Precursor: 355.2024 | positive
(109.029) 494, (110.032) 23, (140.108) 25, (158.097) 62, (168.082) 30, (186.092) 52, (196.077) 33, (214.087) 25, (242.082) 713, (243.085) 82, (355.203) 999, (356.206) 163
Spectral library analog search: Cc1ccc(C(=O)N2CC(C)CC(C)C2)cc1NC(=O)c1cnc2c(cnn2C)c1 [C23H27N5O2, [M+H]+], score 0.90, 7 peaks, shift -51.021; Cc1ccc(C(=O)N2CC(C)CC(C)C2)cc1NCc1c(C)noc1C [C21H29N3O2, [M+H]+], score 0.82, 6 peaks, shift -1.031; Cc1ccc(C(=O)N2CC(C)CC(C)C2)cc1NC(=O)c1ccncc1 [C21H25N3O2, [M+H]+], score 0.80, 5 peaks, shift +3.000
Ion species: [M+H]+
Candidate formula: C21H26N2O3
Exercise: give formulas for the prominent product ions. 242.082 C14H12NO3+, 196.077 C13H10NO+, 186.092 C12H12NO+, 168.082 C12H10N+, 158.097 C11H12N+, 109.029 C6H5O2+
Which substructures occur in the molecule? amide; benzene ring; piperidine; furan
Proposed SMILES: c1cc(C(=O)Nc2cc(C(=O)N3CC(C)CC(C)C3)ccc2C)c(C)o1
Compound: N-[5-(3,5-dimethylpiperidine-1-carbonyl)-2-methylphenyl]-2-methylfuran-3-carboxamide
Instrument: Bruker timsTOF Pro 2
CE: stepped 20/40/60 eV
CCS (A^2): 189.4
